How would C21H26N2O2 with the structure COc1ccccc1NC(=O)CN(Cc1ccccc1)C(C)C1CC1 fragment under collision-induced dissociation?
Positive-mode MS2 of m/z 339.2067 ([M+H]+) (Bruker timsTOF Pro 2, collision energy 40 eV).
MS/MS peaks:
69.070=0.02
91.054=1.00
120.081=0.15
124.076=0.03
136.076=0.04
199.100=0.02
214.123=0.05
